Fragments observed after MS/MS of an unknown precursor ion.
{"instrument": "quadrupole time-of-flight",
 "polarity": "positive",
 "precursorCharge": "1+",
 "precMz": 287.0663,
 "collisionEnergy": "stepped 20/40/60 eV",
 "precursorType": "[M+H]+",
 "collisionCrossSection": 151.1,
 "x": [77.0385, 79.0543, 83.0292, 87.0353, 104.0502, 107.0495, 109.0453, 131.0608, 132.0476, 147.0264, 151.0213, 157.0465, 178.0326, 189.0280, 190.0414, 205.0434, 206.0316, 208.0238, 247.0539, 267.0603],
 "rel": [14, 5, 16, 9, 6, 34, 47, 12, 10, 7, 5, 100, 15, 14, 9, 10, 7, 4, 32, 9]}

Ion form [M+H]+; neutral M computed as 287.0663 - 1.0073 = 286.0590.
Formula: C12H12F2N2O2S, +0.9 ppm, RDBE 7 (one of 45 candidates at 10 ppm).
Going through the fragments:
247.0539 C12H11N2O2S+, loss of F2H2
157.0465 C8H7F2O+, loss of C4H6N2OS
109.0453 C7H6F+, loss of C5H7FN2O2S
107.0495 C7H7O+, loss of C5H6F2N2OS
77.0385 C6H5+, loss of C6H8F2N2O2S; phenyl
Putative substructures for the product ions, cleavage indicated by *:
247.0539 *C(*)Oc1cccc(CSCc2nnc(C)o2)c1
157.0465 *Cc1cccc(OC(F)F)c1
107.0495 *Cc1cccc(O*)c1
77.0385 *c1cccc(*)c1
Formula C12H12F2N2O2S - structure Cc1nnc(CSCc2cccc(OC(F)F)c2)o1.
